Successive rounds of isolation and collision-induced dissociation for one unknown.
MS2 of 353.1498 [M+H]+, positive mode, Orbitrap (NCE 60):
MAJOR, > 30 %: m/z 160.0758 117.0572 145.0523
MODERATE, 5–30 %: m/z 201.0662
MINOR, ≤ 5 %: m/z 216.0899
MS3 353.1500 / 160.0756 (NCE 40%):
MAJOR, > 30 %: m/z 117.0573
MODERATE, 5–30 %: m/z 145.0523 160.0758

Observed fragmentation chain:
C20H21N2O4+, minus C10H11NO3 gives C10H10NO+
1. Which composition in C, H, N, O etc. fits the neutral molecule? C20H20N2O4
2. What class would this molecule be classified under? Organic acids and derivatives > Carboxylic acids and derivatives > Amino acids, peptides, and analogues
3. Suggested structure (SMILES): COc1ccc2c(ccn2CC(=O)NC(Cc2ccccc2)C(=O)O)c1
